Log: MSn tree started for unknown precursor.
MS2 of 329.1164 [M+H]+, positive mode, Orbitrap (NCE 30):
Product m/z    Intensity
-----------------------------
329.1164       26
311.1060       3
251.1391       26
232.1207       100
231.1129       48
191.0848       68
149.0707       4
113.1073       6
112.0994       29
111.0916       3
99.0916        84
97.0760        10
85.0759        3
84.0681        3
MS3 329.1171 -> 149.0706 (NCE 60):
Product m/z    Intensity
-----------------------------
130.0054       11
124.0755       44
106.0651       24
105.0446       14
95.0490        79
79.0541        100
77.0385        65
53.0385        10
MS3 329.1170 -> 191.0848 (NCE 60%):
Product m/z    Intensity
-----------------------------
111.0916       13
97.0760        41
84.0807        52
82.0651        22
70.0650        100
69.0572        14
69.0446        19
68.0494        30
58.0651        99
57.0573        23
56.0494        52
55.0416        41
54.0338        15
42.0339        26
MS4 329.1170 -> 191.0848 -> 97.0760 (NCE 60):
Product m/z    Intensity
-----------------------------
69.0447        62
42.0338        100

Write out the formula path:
C14H21N2O5S+ -(C7H6O3)-> C7H15N2O2S+ -(C2H6O2S)-> C5H9N2+
Which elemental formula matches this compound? C14H20N2O5S. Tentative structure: CS(=O)(=O)N1CCN(CCOc2cccc(C(=O)O)c2)CC1.
